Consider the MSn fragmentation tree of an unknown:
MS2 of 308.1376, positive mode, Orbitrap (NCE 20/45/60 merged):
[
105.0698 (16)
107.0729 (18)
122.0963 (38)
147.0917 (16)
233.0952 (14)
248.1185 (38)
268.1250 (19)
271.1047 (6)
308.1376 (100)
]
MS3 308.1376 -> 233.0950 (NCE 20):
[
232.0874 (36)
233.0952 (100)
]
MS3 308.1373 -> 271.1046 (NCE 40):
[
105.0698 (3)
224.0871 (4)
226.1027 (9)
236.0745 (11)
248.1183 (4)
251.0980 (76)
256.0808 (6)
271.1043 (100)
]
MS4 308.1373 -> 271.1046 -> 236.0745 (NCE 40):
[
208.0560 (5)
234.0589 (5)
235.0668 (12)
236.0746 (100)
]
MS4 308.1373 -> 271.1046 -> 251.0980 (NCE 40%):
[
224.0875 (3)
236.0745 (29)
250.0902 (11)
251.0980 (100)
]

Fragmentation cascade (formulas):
C16H17F3N3+ -(FH4N)-> C16H13F2N2+ -(CH4F)-> C15H9FN2+
C16H17F3N3+ -(FH4N)-> C16H13F2N2+ -(FH)-> C16H12FN2+
ADDUCT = [M+H]+
FORMULA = C16H16F3N3
SMILES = FC(F)(F)c1ccccc1N=C(N)Nc1cc(C)cc(C)c1
NAME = 1A-116
